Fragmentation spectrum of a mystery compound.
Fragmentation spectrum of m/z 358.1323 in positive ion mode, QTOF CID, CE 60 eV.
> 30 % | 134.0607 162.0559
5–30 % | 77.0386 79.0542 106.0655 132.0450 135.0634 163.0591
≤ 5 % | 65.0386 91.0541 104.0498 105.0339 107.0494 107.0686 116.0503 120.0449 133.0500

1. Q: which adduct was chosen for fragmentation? [M+H]+
2. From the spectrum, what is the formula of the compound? C19H20ClN3O2
3. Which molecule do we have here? 6-{[4-(4-chlorophenyl)piperazin-1-yl]methyl}-3,4-dihydro-2H-1,4-benzoxazin-3-one
4. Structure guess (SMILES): O=C1COc2ccc(CN3CCN(c4ccc(Cl)cc4)CC3)cc2N1
